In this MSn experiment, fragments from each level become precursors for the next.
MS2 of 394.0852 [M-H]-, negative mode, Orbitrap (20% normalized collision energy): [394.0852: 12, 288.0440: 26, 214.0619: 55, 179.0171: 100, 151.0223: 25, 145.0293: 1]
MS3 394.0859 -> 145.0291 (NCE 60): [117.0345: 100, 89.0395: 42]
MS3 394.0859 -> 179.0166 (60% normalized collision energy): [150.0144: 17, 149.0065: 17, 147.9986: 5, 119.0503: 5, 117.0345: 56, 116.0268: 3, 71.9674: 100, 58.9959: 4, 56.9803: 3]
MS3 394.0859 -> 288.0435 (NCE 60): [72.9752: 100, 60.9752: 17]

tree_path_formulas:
C20H16N3O4S- -(C11H9N3O2)-> C9H7O2S-
1. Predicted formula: C20H17N3O4S
2. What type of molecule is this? Benzodiazines
3. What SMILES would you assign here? Cn1c(COc2ccc(CC3SC(=O)NC3=O)cc2)nc2ccccc2c1=O
4. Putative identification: Balaglitazone
